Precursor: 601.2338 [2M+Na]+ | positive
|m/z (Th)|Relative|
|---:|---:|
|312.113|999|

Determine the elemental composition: C15H16FN3O2. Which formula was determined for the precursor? C30H32F2N6NaO4+. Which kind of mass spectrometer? Bruker timsTOF Pro 2. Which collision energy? 60 eV. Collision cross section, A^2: 248.1.
